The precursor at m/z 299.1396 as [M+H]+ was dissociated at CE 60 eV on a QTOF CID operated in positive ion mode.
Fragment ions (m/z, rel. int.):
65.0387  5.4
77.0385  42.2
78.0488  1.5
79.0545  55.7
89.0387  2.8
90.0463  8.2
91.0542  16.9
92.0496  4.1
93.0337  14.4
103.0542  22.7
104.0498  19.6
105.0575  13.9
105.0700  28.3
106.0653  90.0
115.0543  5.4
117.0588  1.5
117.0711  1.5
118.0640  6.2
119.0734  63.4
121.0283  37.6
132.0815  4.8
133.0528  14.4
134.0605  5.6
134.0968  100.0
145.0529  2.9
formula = C17H18N2O3
groups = amide; benzene ring
name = 2-{[(3-ethylphenyl)carbamoyl]methoxy}benzamide
smiles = CCc1cccc(NC(=O)COc2ccccc2C(N)=O)c1
